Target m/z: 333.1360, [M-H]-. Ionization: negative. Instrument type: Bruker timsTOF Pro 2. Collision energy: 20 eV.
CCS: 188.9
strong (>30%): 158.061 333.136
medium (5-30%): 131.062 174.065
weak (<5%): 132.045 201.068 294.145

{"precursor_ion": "C19H17N4O2-", "formula": "C19H18N4O2", "rdbe": "13", "groups": "amide, lactam, benzene ring, pyridine, imidazole", "smiles": "N(C(=O)c1cnc2ccc(C)cn12)C(C)c1ccc2c(c1)CC(=O)N2"}
